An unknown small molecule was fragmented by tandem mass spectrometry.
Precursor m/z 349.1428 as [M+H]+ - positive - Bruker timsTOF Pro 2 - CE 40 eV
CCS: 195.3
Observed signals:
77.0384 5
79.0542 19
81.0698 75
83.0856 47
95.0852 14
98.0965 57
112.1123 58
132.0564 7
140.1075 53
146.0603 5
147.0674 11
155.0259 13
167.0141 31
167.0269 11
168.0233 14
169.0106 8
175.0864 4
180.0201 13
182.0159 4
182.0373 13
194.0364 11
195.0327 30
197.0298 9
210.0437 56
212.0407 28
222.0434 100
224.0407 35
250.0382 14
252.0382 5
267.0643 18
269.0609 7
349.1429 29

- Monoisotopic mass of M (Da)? 348.1353
- What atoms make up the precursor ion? C17H22ClN4O2+
- Main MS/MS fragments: 222.0434 C10H9ClN3O+, 112.1123 C7H14N+, 81.0698 C6H9+
- Looking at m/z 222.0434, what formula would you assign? C10H9ClN3O+
- For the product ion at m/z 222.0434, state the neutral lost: C7H13NO
- Elemental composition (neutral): C17H21ClN4O2
- Hydrogen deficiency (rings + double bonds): 9
- Which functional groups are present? amide; methoxy; benzene ring; aryl chloride
- Any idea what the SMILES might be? COc1cc(-c2cn(CC(=O)NC3CCCCC3)nn2)ccc1Cl
